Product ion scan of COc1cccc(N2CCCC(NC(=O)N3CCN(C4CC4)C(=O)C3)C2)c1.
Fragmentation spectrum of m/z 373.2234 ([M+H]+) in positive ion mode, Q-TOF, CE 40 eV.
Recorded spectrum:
{"peaks": [[134.061,0.04],[136.076,0.02],[139.087,0.07],[162.092,0.12],[175.100,0.08],[188.108,0.09],[190.123,1.00],[233.129,0.30],[250.156,0.05]]}
CCS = 198.7
